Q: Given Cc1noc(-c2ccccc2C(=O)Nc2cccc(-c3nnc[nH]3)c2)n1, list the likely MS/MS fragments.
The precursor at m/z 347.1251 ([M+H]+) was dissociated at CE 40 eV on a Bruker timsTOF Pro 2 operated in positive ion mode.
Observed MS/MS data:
strong: m/z 187.051, 130.030
medium: m/z 131.061, 102.034
weak: m/z 159.055, 90.034
